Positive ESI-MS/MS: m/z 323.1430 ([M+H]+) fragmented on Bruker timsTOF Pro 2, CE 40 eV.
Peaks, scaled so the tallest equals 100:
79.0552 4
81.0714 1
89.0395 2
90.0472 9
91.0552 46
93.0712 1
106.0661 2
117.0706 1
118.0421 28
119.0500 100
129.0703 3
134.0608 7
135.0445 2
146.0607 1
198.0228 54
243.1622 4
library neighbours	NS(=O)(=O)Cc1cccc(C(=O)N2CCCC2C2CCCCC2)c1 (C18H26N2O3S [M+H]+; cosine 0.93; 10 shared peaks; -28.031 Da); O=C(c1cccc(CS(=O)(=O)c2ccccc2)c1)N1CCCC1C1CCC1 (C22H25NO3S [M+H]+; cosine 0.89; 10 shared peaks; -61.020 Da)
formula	C16H22N2O3S
smiles	N1(C(=O)c2cccc(CS(N)(=O)=O)c2)CCCC1C1CCC1
name	[3-(2-cyclobutylpyrrolidine-1-carbonyl)phenyl]methanesulfonamide
